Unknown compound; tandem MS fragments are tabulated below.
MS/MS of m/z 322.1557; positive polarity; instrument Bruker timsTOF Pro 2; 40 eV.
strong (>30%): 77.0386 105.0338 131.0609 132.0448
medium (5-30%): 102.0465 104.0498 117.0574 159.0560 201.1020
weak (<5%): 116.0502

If [M+H]+ is correct, the neutral compound is 322.1557 - 1.0073 = 321.1484 Da.
Elemental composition C19H19N3O2 (+2.2 ppm, RDBE 12), picked from 34 formulas within 10 ppm.
Given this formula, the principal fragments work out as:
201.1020 C12H13N2O+, loss of C7H7NO
159.0560 C9H7N2O+, loss of C10H13NO
132.0448 C8H6NO+, loss of C11H14N2O
131.0609 C8H7N2+, loss of C11H13NO2
117.0574 C8H7N+, loss of C11H13N2O2
116.0502 C8H6N+, loss of C11H14N2O2
105.0338 C7H5O+, loss of C12H15N3O; benzoyl
104.0498 C7H6N+, loss of C12H14N2O2
77.0386 C6H5+, loss of C13H15N3O2; phenyl
Each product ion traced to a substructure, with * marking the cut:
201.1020 *C(c1ccccc1)c1noc(CCC)n1
159.0560 *c1nc(C(*)c2ccccc2)no1
105.0338 *C(=O)c1ccccc1
104.0498 *NC(*)c1ccccc1
Our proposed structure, CCCc1nc(C(NC(=O)c2ccccc2)c2ccccc2)no1, matches the formula C19H19N3O2.
Note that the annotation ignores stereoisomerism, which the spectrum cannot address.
